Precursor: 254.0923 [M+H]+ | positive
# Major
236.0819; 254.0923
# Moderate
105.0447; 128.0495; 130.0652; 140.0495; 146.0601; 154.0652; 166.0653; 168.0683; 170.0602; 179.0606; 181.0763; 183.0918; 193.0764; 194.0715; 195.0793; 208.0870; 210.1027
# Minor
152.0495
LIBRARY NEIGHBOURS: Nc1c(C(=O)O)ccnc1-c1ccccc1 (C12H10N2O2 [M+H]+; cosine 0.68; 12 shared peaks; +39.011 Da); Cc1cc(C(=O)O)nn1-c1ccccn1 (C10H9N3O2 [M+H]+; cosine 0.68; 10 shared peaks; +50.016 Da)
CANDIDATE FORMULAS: C14H11N3O2 (-0.4 ppm), C11H15ClF3N (+2.0 ppm), C9H11F4N3O (+4.7 ppm); 9 CHNOPSFCl formulas within 5 ppm
FORMULA: C14H11N3O2
SMILES: Cn1nc(C(=O)O)c2c(-c3ccccc3)ccnc21
NAME: 1-methyl-4-phenyl-1H-pyrazolo[3,4-b]pyridine-3-carboxylic acid
INSTRUMENT: Orbitrap ID-X
COLLISION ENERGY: stepped or merged NCE 20/45/60
